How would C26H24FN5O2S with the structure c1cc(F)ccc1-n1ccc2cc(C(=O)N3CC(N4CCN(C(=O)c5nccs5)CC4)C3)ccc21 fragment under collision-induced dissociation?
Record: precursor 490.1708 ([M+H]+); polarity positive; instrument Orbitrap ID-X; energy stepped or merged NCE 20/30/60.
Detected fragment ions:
LARGE (above 30% of base peak)	238.0668
MEDIUM (5-30%)	228.0822 / 210.0717 / 236.0857
SMALL (below 5%)	209.0637 / 124.0994
